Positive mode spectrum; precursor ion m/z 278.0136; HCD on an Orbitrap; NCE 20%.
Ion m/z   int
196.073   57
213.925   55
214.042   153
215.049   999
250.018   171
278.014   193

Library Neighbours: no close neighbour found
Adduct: [M+H-H2O]+
Neutral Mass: 295.0167
Formula: C14H11Cl2NO2
Precursor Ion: C14H10Cl2NO+
Fragments: 250.018 C13H10Cl2N+; 215.049 C13H10ClN+; 214.042 C13H9ClN+
Neutral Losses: CO (carbon monoxide) to 250.018
Class: Halobenzenes
Smiles: O=C(O)Cc1ccccc1Nc1c(Cl)cccc1Cl
Name: diclofenac
